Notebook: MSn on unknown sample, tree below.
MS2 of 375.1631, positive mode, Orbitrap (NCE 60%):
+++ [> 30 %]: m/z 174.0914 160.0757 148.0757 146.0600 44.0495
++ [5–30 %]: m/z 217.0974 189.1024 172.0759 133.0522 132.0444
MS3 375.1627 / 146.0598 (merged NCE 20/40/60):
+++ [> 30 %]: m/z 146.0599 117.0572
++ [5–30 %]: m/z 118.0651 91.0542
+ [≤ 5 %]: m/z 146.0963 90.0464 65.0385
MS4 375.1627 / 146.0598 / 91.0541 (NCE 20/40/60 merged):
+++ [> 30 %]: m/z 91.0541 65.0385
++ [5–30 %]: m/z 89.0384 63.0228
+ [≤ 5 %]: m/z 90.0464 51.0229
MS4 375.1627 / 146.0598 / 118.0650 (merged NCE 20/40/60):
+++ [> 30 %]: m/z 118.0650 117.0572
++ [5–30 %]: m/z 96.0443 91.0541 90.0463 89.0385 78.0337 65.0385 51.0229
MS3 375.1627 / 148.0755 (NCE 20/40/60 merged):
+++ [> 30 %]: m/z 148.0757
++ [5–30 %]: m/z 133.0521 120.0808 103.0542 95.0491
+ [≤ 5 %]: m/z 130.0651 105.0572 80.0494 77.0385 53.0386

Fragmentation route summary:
C19H21F2N4O2+, minus C10H13F2N3O gives C9H8NO+, minus C2HNO gives C7H7+
C19H21F2N4O2+, minus C10H13F2N3O gives C9H8NO+, minus CO gives C8H8N+
C19H21F2N4O2+, minus C10H11F2N3O gives C9H10NO+
adduct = [M+H]+
formula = C19H20F2N4O2
smiles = c1(=O)cccc2n1CC1CC2CN(C(=O)NC(C)c2c(F)cncc2F)C1
